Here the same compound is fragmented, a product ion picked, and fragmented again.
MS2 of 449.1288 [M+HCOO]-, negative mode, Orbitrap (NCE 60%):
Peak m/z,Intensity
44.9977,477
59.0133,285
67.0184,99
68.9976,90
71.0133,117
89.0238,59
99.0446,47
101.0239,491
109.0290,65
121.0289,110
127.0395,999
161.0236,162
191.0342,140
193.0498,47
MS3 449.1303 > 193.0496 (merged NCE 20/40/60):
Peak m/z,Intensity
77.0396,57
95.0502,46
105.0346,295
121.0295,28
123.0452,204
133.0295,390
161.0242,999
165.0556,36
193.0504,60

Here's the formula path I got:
C18H25O13- -(C8H16O9)-> C10H9O4-
Formula	C17H24O11
Class	Prenol lipids / Terpene glycosides
Smiles	COC(=O)C1=COC(OC2OC(CO)C(O)C(O)C2O)C2C1C=CC2(O)CO
Name	Gardenoside
